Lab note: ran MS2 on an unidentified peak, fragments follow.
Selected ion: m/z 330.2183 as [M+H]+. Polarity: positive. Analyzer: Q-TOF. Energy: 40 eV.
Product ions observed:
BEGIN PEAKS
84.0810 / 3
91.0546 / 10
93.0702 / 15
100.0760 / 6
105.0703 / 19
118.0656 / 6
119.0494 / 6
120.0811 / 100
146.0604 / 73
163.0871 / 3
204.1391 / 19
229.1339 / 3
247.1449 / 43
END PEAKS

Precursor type [M+H]+; M(neutral) = 330.2183 - 1.0073 = 329.2110 Da.
Candidates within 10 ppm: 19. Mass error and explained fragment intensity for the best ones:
C12H27N9S 0.0 ppm, 50%
C19H27N3O2 +2.1 ppm, 100%
C14H28ClN7 +4.7 ppm, 54%
C12H24FN9O +6.8 ppm, 62%
The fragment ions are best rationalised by C19H27N3O2 (delta +2.1 ppm, RDBE 8).
Working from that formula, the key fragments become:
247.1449 C14H19N2O2+, loss of C5H9N
204.1391 C13H18NO+, loss of C6H10N2O
146.0604 C9H8NO+, loss of C10H20N2O
120.0811 C8H10N+, loss of C11H18N2O2
105.0703 C8H9+, loss of C11H19N3O2
Note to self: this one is O=C(NCc1ccccc1CN1CCCC1CO)NC1CC=CC1, C19H27N3O2.
